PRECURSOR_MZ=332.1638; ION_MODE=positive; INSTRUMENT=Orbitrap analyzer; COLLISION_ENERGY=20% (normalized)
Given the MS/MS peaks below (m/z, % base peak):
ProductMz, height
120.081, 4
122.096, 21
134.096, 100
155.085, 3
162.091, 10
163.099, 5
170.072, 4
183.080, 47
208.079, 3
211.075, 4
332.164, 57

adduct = [M+H]+
formula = C22H21NO2
name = N-(2,3-dimethylphenyl)-2-(4-phenylphenoxy)acetamide
smiles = Cc1c(C)cccc1NC(=O)COc1ccc(-c2ccccc2)cc1
